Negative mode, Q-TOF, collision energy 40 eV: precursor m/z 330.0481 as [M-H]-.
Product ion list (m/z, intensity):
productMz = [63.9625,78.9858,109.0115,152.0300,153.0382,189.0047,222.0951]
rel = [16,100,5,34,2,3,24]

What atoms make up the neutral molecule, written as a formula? C13H17NO5S2. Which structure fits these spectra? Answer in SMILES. Cc1sc(C(=O)N2CCCC2C(=O)O)cc1CS(C)(=O)=O.
